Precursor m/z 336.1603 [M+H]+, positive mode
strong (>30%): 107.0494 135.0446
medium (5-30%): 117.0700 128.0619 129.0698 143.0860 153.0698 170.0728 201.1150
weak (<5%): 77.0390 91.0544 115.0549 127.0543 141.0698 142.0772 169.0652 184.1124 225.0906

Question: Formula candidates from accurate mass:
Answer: C16H24F3NOS (-0.1 ppm), C10H24ClF2N5O3 (-1.6 ppm), C21H21NO3 (+2.6 ppm), C15H23F2NO5 (-4.2 ppm), C19H18FN5 (-4.8 ppm); 43 CHNOPSFCl formulas within 10 ppm
Question: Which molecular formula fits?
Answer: C21H21NO3
Question: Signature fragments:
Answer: 91.0544 = benzyl/tropylium
Question: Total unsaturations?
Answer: 12
Question: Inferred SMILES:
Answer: CN(Cc1ccc(C(=O)O)cc1)C(=O)C1CC12CCc1ccccc12
Question: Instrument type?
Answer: Bruker timsTOF Pro 2
Question: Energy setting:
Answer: 40 eV
Question: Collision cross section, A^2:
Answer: 182.5
